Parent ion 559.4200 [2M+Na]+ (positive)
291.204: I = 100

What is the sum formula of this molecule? C15H28N2O2
What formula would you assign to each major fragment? 291.204 C15H28N2NaO2+
Instrument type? Bruker timsTOF Pro 2
Which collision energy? 60 eV
CCS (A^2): 240.2
